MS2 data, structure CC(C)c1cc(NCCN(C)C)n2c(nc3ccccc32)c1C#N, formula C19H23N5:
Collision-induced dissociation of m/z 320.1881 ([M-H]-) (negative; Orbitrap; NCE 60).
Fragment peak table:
208.0875, int 10
220.0877, int 36
221.0958, int 7
247.0990, int 22
261.1144, int 100
262.1221, int 9
320.1886, int 8
